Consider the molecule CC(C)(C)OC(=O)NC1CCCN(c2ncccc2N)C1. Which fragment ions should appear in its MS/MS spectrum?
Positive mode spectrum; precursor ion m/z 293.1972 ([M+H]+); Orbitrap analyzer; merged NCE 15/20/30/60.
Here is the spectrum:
      m/z    I(rel)
===================
 293.1971       277
 237.1346       500
 193.1446       928
 176.1181       999
 148.0866       244
 147.0788        35
 134.0710        48
 133.0632        23
 122.0709       332
  57.0696        48
